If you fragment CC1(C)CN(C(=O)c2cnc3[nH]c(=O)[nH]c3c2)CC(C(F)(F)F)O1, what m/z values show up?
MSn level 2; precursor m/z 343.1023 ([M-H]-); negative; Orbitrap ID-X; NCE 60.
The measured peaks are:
> 133.0276=100 "C6H4F3-"
> 68.9952=64 "CF3-"
> 134.0354=57 "C6H4N3O-"
> 189.0411=54 "C8H5N4O2-"
> 343.1018=39 "C14H14F3N4O3-"
> 218.0439=33
> 273.0987=22 "C13H13N4O3-"
> 161.0224=16
> 41.9981=15 "CNO-"
> 200.0330=12
> 245.1041=12 "C12H13N4O2-"
> 162.0302=11 "C7H4N3O2-"
